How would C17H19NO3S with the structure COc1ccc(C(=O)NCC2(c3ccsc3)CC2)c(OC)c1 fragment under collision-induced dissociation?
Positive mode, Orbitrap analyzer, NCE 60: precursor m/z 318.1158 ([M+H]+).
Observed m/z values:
79.054 (27, C6H7+), 95.049 (39, C6H7O+), 97.010 (30, C5H5S+), 109.010 (77, C6H5S+), 109.065 (49, C7H9O+), 122.036 (104, C7H6O2+), 125.059 (28, C7H9O2+), 135.044 (42, C8H7O2+), 165.055 (999, C9H9O3+)
